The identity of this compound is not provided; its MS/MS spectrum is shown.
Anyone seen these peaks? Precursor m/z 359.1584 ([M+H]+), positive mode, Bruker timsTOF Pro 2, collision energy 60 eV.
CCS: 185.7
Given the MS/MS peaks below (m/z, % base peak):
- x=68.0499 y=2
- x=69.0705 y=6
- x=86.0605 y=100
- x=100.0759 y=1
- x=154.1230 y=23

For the [M+H]+ case the neutral comes to 359.1584 - 1.0073 = 358.1511 Da.
Mass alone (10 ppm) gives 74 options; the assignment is C17H21F3N2O3, error +1.9 ppm, RDBE 7.
Peak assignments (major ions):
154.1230 C9H16NO+, loss of C8H6F3NO2
86.0605 C4H8NO+, loss of C13H14F3NO2
69.0705 C5H9+, loss of C12H13F3N2O3
Fragment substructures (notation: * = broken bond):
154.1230 *C1COCCN1CC1CCC1
86.0605 *C1COCCN1*
69.0705 *CC1CCC1
Formula C17H21F3N2O3 - structure O=C(Nc1cccc(OC(F)(F)F)c1)C1COCCN1CC1CCC1.
